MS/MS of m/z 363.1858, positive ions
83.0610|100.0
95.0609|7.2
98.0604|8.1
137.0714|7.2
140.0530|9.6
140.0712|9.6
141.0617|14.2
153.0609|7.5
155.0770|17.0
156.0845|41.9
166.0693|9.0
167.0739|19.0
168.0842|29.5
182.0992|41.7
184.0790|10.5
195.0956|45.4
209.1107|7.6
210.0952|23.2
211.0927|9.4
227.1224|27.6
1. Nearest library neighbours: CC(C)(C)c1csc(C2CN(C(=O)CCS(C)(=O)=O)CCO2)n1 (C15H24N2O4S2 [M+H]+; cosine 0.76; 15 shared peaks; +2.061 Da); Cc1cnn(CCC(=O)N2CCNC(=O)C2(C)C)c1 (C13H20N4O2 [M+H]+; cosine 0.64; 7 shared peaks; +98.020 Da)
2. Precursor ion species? [M+H]+
3. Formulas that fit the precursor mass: C18H26N4O2S (+2.4 ppm), C15H30N4O2S2 (-6.9 ppm), C17H31Cl2F3 (+8.4 ppm), C18H23FN4O3 (+8.6 ppm), C14H22N10S (+9.8 ppm); 59 CHNOPSFCl formulas within 10 ppm
4. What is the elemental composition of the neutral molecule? C18H26N4O2S
5. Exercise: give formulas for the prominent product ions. 195.0956 C10H15N2S+; 156.0845 C8H14NS+; 83.0610 C4H7N2+
6. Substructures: amide, morpholine, pyrazole, thiazole
7. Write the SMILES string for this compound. Cc1cnn(CCC(=O)N2CCOC(c3nc(C(C)(C)C)cs3)C2)c1
8. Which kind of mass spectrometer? Bruker timsTOF Pro 2
9. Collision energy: 60 eV
10. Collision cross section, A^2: 183.7
